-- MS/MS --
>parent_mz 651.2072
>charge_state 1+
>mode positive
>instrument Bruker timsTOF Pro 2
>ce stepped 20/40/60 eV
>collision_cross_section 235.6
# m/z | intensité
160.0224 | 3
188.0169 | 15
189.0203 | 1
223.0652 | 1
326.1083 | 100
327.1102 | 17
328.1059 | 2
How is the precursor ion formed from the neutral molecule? [2M+H]+
Computed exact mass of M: 325.0997
Formula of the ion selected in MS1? C32H31N10O2S2+
Fragment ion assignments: 326.1083 C16H16N5OS+, 188.0169 C10H6NOS+, 160.0224 C9H6NS+
Empirical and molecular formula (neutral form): C16H15N5OS
Unsaturation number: 12
Functional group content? amide; benzene ring; thiazole
Putative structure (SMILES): Cc1nnc2n1CCN(C(=O)c1cnc(-c3ccccc3)s1)C2
